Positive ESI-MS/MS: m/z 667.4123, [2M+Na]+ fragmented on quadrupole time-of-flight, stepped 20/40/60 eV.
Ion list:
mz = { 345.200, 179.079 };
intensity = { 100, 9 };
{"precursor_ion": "C30H52N12NaO4+", "fragments": "179.079 C7H12N2NaO2+", "formula": "C15H26N6O2", "groups": "amide; urea; piperazine; pyrazole", "smiles": "CCN(C)C(=O)C(C)NC(=O)N1CCN(c2cnn(C)c2)CC1"}
